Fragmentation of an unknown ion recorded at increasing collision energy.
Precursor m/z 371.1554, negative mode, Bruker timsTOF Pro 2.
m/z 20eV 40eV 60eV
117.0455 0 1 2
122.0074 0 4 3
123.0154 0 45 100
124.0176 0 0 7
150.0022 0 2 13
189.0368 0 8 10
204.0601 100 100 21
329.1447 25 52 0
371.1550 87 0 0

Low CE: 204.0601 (C10H10N3S-) most intense. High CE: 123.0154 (C6H5NS-) most intense.
Question: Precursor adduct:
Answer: [M-H]-
Question: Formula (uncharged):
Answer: C19H24N4O2S
Question: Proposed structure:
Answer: CC(=O)NC1(C(=O)Nc2ccc(Sc3nccn3C)cc2)CCCCC1
